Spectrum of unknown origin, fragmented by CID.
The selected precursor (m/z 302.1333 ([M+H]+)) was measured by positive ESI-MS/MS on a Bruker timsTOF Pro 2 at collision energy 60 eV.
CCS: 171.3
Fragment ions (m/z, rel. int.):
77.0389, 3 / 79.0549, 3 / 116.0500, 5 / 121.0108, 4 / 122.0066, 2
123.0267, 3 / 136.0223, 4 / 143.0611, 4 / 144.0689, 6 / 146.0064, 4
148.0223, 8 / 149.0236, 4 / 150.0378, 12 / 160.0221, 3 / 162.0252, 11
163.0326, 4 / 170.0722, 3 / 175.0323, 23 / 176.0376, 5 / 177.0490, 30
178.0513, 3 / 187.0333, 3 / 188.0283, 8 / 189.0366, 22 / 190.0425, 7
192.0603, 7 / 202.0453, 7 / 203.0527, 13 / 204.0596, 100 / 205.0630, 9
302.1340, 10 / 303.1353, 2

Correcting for [M+H]+, the parent compound comes out at 302.1333 - 1.0073 = 301.1260 Da.
Of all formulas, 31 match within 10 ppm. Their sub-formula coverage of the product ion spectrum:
C16H19N3OS +3.8 ppm, 91%
C14H21FNO3P +5.7 ppm, 74%
C13H17F2N3O3 +7.4 ppm, 73%
C9H16FN9S +8.9 ppm, 86%
C16H19N3OS is favoured by the fragmentation data (+3.8 ppm; RDBE 9).
Major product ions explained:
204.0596 C10H10N3S+, loss of C6H10O
188.0283 C9H6N3S+, loss of C7H14O
177.0490 C9H9N2S+, loss of C7H11NO
175.0323 C9H7N2S+, loss of C7H13NO
162.0252 C8H6N2S+, loss of C8H14NO
Bond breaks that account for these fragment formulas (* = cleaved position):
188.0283 *N(*)c1ncnc2sc3c(c12)CCC3
177.0490 *c1ncnc2sc3c(c12)CCC3
175.0323 *c1ncnc2sc3c(c12)CCC3
The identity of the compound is c1nc(N2CCC3(CCOC3)C2)c2c3c(sc2n1)CCC3, formula C16H19N3OS.
